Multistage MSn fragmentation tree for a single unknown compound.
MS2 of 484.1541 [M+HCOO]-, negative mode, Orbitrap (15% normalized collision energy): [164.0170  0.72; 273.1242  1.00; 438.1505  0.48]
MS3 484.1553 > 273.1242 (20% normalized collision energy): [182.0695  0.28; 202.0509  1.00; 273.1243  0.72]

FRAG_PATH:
C24H26N3O6S- -(C9H9NO3S)-> C15H17N2O3-
{"formula": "C23H25N3O4S", "smiles": "O=C(NC(Cc1ccccc1)C(=O)N1CCCC1)C(O)C(O)c1nc2ccccc2s1"}
